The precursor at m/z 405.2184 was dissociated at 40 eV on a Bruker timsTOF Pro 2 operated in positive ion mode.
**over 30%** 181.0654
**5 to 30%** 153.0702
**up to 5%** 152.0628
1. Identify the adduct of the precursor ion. [M+H]+
2. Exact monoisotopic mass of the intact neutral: 404.2100
3. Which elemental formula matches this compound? C25H28N2O3
4. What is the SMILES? COc1ccc(C(CNC(=O)c2ccc(-c3ccccc3)cc2)N(C)C)cc1OC
5. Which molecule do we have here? N-[2-(3,4-dimethoxyphenyl)-2-(dimethylamino)ethyl]-[1,1'-biphenyl]-4-carboxamide
